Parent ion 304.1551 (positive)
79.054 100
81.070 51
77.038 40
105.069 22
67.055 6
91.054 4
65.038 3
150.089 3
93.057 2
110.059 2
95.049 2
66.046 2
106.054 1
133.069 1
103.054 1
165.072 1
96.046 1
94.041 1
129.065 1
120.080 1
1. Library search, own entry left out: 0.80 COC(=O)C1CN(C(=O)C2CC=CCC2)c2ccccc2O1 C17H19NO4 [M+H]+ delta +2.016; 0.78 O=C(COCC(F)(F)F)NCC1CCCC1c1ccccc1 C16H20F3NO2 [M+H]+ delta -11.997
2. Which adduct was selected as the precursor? [M+H]+
3. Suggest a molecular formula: C17H21NO4
4. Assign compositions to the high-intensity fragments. 81.070 C6H9+, 79.054 C6H7+, 77.038 C6H5+
5. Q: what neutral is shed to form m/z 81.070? C11H13NO4
6. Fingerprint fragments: 77.038 = phenyl
7. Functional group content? carboxylic acid, amide, benzene ring
8. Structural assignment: C1(C2CC2C(=O)NC(C)(COc2ccccc2)C(=O)O)CC1
9. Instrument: Bruker timsTOF Pro 2
10. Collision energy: 60 eV
11. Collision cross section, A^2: 176.5
